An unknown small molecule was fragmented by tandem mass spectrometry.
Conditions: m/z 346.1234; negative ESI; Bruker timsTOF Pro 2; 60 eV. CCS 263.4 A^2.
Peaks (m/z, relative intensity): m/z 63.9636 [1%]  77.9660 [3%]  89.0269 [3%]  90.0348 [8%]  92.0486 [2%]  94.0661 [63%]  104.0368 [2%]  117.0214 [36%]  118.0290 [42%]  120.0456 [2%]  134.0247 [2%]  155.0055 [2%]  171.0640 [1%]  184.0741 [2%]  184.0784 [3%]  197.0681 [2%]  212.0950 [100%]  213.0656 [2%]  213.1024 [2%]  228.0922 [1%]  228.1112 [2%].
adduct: [M-H]-
neutral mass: 347.1304
precursor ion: C17H20N3O3S-
fragments: 212.0950 C13H12N2O-, 118.0290 C7H4NO-, 94.0661 C6H8N-
formula: C17H21N3O3S
rdbe: 9
groups: amide; sulfonamide; benzene ring
smiles: Cc1ccc(C(=O)Nc2ccc(S(=O)(=O)NCC3CC3)cc2)n1C
